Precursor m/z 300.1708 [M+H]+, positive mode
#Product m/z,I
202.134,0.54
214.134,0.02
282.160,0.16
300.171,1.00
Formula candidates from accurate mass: C9H23ClFN7O (-0.5 ppm), C17H21N3O2 (+0.5 ppm), C10H21N9S (-1.8 ppm), C12H22ClN7 (+3.3 ppm), C12H21F4N3O (+4.8 ppm); 11 CHNOPSFCl formulas within 5 ppm. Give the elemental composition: C17H21N3O2. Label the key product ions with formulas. 282.160 C17H20N3O+; 202.134 C12H16N3+. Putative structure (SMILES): Cc1cc(C)c(-c2cc(NC(=O)C3CCOC3)n[nH]2)cc1C. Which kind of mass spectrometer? Orbitrap ID-X. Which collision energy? 20% (normalized).
